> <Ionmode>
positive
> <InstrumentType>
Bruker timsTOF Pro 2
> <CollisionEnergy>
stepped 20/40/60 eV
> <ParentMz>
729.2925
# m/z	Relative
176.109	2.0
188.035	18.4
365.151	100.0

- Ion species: [2M+H]+
- Assigned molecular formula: C21H20N2O4
- Main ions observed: 365.151 C21H21N2O4+; 188.035 C10H6NO3+
- Elucidated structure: COc1cccc2c1CCN(C(=O)c1ccc3c(c1)C(=O)N(C)C3=O)CC2
